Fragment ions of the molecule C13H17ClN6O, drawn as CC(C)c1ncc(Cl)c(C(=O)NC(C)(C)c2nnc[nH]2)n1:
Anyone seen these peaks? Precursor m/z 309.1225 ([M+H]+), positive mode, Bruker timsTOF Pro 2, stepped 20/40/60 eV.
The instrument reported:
#mz|I(rel)|Annotation
82.041|0.093|
85.980|0.043|
110.072|1.000|C5H8N3+
112.991|0.147|C4H2ClN2+
155.038|0.216|C7H8ClN2+
183.034|0.030|C8H8ClN2O+
200.060|0.495|C8H11ClN3O+
212.096|0.024|C10H15ClN3+
240.091|0.023|C11H15ClN3O+
309.124|0.057|C13H18ClN6O+
